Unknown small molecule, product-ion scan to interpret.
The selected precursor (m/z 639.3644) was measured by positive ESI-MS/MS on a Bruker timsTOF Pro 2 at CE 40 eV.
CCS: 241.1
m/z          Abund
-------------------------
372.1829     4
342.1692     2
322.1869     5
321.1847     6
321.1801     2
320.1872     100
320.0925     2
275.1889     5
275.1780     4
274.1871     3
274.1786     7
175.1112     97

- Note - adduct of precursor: [2M+H]+
- Assign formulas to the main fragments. 320.1872 C18H26NO4+; 274.1786 C17H24NO2+; 175.1112 C12H15O+
- Any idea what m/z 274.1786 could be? C17H24NO2+
- State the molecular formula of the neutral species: C18H25NO4
- Degree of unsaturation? 7
- Any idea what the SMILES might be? CC(C)(C)Cc1ccccc1C(=O)N1CCOC(C)(C(=O)O)C1
